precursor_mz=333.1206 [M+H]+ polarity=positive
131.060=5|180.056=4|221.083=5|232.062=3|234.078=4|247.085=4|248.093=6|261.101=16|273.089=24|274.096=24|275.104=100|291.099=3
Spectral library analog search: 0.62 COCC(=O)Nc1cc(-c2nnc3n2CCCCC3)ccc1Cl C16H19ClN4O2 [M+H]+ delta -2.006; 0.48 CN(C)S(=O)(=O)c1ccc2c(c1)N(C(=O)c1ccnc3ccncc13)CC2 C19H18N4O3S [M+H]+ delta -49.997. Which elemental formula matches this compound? C16H12N8O. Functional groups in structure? benzene ring; pyridine; imidazole. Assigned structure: c12ccncc1nc(-c1nonc1N)n2-c1ccc2nc(C)[nH]c2c1. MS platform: Orbitrap ID-X. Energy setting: NCE 60%.
